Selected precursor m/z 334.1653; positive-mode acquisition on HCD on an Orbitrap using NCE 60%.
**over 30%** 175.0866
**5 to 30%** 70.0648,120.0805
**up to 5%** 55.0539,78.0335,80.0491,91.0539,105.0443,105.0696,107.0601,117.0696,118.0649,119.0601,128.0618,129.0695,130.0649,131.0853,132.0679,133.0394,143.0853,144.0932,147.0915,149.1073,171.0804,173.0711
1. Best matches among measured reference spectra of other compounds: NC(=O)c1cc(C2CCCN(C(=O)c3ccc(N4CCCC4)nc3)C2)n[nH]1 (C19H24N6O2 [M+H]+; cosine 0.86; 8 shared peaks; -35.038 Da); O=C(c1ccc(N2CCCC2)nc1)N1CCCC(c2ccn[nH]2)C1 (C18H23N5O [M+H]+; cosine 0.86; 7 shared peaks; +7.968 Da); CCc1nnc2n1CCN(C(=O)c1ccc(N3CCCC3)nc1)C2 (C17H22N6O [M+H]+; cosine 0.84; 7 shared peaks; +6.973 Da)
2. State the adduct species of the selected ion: [M+H]+
3. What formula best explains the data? C19H19N5O
4. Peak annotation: 175.0866 C10H11N2O+, 147.0915 C9H11N2+, 70.0648 C4H8N+
5. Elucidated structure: O=C(Nc1cccc(-c2ccn[nH]2)c1)c1ccc(N2CCCC2)nc1
